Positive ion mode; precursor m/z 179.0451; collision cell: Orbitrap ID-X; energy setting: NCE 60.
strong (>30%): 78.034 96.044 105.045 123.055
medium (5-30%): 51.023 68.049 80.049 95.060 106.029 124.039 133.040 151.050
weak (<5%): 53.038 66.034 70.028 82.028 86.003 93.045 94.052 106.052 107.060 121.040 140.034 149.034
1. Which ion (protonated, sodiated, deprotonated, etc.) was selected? [M+H]+
2. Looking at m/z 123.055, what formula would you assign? C6H7N2O+
3. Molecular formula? C8H6N2O3
4. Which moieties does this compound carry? carboxylic acid; lactam; pyridine
5. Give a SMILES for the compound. N1C(=O)Cc2c(C(=O)O)ccnc21
